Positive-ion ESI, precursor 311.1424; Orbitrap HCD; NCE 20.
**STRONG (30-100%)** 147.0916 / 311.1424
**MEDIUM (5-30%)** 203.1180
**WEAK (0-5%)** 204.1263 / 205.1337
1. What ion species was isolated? [M+H]+
2. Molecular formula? C15H22N2O3S
3. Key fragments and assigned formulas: 205.1337 C12H17N2O+, 203.1180 C12H15N2O+, 147.0916 C9H11N2+
4. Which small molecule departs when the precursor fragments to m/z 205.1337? C3H6O2S
5. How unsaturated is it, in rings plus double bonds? 6
6. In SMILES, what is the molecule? CCC(=O)N1CCCc2cc(NS(=O)(=O)C(C)C)ccc21
